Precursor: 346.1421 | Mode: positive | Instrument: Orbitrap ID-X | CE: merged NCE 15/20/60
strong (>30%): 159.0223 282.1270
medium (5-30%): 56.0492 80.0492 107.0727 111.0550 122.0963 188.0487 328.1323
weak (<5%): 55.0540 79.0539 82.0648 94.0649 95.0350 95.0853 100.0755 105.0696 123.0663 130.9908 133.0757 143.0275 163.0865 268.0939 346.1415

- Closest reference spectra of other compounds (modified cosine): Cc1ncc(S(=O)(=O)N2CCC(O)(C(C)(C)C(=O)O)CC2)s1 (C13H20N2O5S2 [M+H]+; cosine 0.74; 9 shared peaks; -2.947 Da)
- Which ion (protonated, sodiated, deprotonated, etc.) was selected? [M+H]+
- Write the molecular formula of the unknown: C14H23N3O5S
- Can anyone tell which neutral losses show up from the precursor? H2O (water) to 328.1323
- Can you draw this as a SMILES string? CCn1cc(S(=O)(=O)N2CCC(O)(C(C)(C)C(=O)O)CC2)cn1
